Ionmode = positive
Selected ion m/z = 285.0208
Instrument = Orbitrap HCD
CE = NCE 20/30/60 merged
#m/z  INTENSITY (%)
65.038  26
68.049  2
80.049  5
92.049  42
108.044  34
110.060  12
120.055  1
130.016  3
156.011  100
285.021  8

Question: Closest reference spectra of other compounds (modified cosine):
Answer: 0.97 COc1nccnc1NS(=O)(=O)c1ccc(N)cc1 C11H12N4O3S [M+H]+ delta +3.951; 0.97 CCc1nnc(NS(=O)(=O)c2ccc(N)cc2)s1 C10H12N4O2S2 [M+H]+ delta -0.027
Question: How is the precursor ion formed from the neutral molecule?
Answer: [M+H]+
Question: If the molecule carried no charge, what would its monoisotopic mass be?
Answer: 284.0135
Question: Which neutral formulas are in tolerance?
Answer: C10H9ClN4O2S (+0.2 ppm), C10H6ClF5N2 (-1.6 ppm), C13H2F2N4O2 (-3.7 ppm); 27 CHNOPSFCl formulas within 5 ppm
Question: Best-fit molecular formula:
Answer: C10H9ClN4O2S
Question: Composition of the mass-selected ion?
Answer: C10H10ClN4O2S+
Question: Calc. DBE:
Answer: 8
Question: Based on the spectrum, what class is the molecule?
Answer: Benzenoids > Benzene and substituted derivatives > Benzenesulfonamides
Question: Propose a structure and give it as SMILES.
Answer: Nc1ccc(S(=O)(=O)Nc2ccc(Cl)nn2)cc1
Question: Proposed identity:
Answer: Sulfachloropyridazine
